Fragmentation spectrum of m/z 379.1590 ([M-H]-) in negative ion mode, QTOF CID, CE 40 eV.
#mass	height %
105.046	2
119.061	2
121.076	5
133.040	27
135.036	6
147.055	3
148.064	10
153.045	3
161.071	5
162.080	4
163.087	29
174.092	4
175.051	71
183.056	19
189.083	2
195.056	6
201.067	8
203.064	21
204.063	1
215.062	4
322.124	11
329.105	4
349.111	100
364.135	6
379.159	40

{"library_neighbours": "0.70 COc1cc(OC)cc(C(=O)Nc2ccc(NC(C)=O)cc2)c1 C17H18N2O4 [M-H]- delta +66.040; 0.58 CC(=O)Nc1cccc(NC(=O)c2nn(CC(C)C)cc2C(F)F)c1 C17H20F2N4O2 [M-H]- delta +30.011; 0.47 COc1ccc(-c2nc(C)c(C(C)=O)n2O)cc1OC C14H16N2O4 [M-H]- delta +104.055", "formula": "C21H21FN4O2", "smiles": "CC(=O)Nc1ccc(N(C)C(=O)C2CCN(c3ccc(C#N)cc3F)C2)cc1"}
